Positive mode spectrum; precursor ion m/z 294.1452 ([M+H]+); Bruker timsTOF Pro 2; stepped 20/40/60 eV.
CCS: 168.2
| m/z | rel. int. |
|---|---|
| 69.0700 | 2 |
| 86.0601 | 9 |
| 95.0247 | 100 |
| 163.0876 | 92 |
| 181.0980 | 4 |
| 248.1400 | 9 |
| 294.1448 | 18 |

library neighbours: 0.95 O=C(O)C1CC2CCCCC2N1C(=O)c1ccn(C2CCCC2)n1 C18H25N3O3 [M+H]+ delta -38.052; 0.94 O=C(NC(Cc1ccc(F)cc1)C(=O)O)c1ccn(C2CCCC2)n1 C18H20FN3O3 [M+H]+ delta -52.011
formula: C14H19N3O4
neutral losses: CH2O2 (formic acid (or H2O + CO)) to 248.1400
smiles: O=C(O)C1COCCN1C(=O)c1ccn(C2CCCC2)n1
